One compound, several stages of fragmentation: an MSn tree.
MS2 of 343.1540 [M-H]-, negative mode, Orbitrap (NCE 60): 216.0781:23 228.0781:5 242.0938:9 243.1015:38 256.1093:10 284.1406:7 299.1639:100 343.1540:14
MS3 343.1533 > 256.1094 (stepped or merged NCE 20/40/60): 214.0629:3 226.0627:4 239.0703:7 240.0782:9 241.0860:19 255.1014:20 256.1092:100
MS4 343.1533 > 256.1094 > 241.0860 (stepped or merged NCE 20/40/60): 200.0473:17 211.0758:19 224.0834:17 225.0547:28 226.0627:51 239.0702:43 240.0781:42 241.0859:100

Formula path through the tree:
C20H23O5- -(C4H7O2)-> C16H16O3- -(CH3)-> C15H13O3-
FORMULA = C20H24O5
NAME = Galdosol
SMILES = c1c2c(c(O)c(O)c1C(C)C)C13CCCC(C)(C)C1C(OC3=O)C2=O
